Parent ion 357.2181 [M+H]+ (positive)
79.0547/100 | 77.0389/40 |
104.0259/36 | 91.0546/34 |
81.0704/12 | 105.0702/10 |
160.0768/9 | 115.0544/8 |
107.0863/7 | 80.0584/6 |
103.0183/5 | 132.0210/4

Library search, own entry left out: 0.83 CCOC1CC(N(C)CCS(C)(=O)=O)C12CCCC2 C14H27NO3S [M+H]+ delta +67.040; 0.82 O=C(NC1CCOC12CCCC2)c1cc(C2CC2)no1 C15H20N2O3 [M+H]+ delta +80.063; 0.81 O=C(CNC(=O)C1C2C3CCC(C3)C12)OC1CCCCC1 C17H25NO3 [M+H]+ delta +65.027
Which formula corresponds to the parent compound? C21H28N2O3
Name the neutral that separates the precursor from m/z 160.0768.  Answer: C11H19NO2
Annotated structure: CCOC1CC(NC(=O)c2ccc(C(=O)NC3CC3)cc2)C12CCCC2
MS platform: Bruker timsTOF Pro 2
Collision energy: 60 eV
CCS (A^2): 202.3
